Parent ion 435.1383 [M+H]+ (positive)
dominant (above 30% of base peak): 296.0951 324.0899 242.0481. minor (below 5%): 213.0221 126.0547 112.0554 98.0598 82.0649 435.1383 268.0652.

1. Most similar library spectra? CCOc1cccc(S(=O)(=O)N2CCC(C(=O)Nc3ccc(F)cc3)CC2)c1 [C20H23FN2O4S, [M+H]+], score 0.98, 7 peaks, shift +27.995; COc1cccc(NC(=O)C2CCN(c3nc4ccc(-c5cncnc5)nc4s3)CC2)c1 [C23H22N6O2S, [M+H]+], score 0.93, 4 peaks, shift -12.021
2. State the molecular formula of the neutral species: C21H23FN2O5S
3. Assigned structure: CCOC(=O)c1cccc(S(=O)(=O)N2CCC(C(=O)Nc3ccc(F)cc3)CC2)c1
4. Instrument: Orbitrap ID-X
5. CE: NCE 20%
